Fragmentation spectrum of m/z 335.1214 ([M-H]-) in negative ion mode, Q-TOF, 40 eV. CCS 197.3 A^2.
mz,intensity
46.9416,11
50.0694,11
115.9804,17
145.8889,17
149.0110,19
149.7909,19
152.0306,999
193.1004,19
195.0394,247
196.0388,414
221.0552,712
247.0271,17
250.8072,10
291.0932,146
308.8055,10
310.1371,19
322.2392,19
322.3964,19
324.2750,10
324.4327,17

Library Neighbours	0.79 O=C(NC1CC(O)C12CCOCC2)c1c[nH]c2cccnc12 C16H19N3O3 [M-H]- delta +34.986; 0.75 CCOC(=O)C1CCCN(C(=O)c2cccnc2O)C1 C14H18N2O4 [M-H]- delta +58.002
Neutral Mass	336.1285
Formula	C17H18F2N2O3
Precursor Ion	C17H17F2N2O3-
Fragments	291.0932 C15H13F2N2O2-, 221.0552 C11H7F2N2O-, 195.0394 C9H5F2N2O-, 152.0306 C8H4F2N-
Rdbe	9
Name	4,5-difluoro-N-[(1R,3R)-3-hydroxy-7-oxaspiro[3.5]nonan-1-yl]-1H-indole-2-carboxamide
Smiles	O=C(NC1CC(O)C12CCOCC2)c1cc2c(F)c(F)ccc2[nH]1
